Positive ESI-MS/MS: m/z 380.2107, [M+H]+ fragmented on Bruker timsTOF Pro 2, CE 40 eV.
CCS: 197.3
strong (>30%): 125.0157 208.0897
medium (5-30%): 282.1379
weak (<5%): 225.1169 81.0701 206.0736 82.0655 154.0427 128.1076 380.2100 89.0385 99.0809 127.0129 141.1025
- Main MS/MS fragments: 282.1379 C14H21ClN3O+; 208.0897 C12H15ClN+; 125.0157 C7H6Cl+
- The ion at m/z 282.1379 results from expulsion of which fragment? C6H10O
- What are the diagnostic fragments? 125.0157 = chlorobenzyl
- Suggest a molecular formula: C20H30ClN3O2
- Moieties: amide, tertiary amine, benzene ring, piperidine, aryl chloride
- Write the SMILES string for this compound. CC(C)CCC(=O)NCC(=O)NC1CCN(Cc2ccc(Cl)cc2)CC1
